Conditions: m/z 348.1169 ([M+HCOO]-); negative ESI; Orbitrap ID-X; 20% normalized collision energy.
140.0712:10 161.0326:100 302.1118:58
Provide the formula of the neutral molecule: C13H16F3N3O2
Deduce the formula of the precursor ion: C14H17F3N3O4-
Which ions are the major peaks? 302.1118 C13H15F3N3O2-, 161.0326 C6H4F3N2-, 140.0712 C7H10NO2-
Which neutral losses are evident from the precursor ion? CH2O2 (formic acid from the adduct) to 302.1118
Annotated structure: O=C(Nc1ccc(C(F)(F)F)nc1)NC1(CO)CCCC1
